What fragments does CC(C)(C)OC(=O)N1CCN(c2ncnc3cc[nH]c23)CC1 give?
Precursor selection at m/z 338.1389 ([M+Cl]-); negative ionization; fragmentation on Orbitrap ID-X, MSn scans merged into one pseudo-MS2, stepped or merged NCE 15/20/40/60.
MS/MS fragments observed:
mz,intensity
302.1621,79
228.0890,4
202.1097,100
200.0941,2
159.0676,8
157.0519,3
147.0676,12
145.0520,8
143.0363,2
133.0520,9
132.0442,9
131.0364,3
118.0412,3
116.0255,2
91.0302,7
57.0345,3
41.9983,20
